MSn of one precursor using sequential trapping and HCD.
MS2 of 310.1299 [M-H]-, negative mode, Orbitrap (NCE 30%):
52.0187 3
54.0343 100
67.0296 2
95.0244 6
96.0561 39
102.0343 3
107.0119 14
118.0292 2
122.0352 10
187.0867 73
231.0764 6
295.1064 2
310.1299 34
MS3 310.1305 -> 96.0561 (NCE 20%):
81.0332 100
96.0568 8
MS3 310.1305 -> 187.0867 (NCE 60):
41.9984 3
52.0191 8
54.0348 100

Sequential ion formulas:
C16H16N5O2- -(C12H10N2O2)-> C4H6N3-
C16H16N5O2- -(C5H5N3O)-> C11H11N2O-
1. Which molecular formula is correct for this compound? C16H17N5O2
2. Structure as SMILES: COc1ccc(-c2cc(C(=O)Nc3cnn(C)c3)n(C)n2)cc1
